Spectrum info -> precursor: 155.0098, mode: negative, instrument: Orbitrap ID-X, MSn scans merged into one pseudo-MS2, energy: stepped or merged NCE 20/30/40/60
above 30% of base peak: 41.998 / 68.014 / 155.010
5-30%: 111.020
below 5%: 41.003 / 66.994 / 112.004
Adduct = [M-H]-
Neutral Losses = CO2 (carbon dioxide) to 111.020
Formula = C5H4N2O4
Class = Diazines / Pyrimidines and pyrimidine derivatives
Smiles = O=C(O)c1c[nH]c(=O)[nH]c1=O
Name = 2,4-Dihydroxypyrimidine-5-carboxylic acid
Reported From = Stevia rebaudiana
